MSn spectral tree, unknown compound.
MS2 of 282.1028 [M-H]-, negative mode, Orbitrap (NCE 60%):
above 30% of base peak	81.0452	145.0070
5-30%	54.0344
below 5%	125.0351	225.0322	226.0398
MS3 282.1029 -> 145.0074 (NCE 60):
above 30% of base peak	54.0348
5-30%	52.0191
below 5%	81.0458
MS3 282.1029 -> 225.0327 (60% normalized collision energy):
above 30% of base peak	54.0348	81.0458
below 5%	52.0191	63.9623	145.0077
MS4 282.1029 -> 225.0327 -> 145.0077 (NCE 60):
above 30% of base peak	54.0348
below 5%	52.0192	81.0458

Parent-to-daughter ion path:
C11H16N5O2S- -(C7H11N3)-> C4H5N2O2S-
C11H16N5O2S- -(C4H9)-> C7H7N5O2S- -(C3H2N3)-> C4H5N2O2S-
Question: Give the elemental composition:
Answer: C11H17N5O2S
Question: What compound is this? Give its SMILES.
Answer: Cn1nccc1S(=O)(=O)Nc1cnn(C(C)(C)C)c1
Question: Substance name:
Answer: N-(1-tert-butyl-1H-pyrazol-4-yl)-1-methyl-1H-pyrazole-5-sulfonamide
